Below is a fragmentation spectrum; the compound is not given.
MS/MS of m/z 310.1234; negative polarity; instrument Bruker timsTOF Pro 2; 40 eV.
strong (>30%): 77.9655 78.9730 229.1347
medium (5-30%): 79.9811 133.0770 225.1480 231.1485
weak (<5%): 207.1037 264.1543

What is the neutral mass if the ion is [M-H]-? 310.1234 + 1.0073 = 311.1307 Da.
Candidate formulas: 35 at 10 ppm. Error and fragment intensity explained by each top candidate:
C14H21N3O3S +1.0 ppm, 99%
C11H22FN3O4S -2.7 ppm, 91%
C8H22N7O2PS +4.3 ppm, 99%
C13H26ClNO3S -4.9 ppm, 91%
Fragment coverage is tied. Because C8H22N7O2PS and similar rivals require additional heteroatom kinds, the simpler C14H21N3O3S is chosen (+1.0 ppm; RDBE 6).
Can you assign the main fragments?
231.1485 C14H19N2O-, loss of HNO2S
229.1347 C14H17N2O-, loss of H3NO2S
133.0770 C8H9N2-, loss of C6H11NO3S
78.9730 HNO2S-, loss of C14H19N2O
77.9655 NO2S-, loss of C14H20N2O
Record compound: 2-ethyl-N-(1-sulfamoyl-2,3-dihydro-1H-indol-6-yl)butanamide [C14H21N3O3S] C(CC)(CC)C(=O)Nc1ccc2c(c1)N(S(N)(=O)=O)CC2
